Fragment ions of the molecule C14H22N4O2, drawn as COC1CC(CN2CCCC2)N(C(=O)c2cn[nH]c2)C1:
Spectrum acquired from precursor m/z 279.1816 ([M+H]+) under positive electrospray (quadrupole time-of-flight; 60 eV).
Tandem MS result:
> 67.0427 3 (C4H5N+)
> 80.0504 5 (C5H6N+)
> 81.0457 11
> 82.0661 27 (C5H8N+)
> 95.0247 100 (C4H3N2O+)
> 108.0562 10 (C5H6N3+)
> 114.0921 5 (C6H12NO+)
> 208.1088 3 (C10H14N3O2+)
Collision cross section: 166.1
